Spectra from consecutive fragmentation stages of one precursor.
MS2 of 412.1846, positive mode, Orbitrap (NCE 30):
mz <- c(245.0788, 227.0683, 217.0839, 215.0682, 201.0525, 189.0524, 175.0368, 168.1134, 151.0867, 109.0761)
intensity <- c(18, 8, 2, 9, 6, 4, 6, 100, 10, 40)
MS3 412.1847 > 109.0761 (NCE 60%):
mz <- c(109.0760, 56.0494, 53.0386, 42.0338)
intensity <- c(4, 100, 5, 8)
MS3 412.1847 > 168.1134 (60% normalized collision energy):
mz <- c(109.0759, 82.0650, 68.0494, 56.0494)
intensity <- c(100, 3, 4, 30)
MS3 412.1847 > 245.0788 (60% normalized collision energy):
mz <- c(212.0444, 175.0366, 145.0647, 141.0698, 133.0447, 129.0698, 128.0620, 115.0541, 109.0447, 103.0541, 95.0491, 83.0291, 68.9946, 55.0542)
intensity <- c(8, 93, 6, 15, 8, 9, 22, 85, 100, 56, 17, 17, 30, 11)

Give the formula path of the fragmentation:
C20H25F3N3O3+ -(C14H16F3NO3)-> C6H9N2+
C20H25F3N3O3+ -(C12H11F3O2)-> C8H14N3O+
C20H25F3N3O3+ -(C8H13N3O)-> C12H12F3O2+
{"adduct": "[M+H]+", "formula": "C20H24F3N3O3", "name": "3-(1,5-dimethyl-1H-pyrazol-4-yl)-N-{4-[3-(trifluoromethoxy)phenyl]oxan-4-yl}propanamide", "smiles": "Cc1c(CCC(=O)NC2(c3cccc(OC(F)(F)F)c3)CCOCC2)cnn1C"}
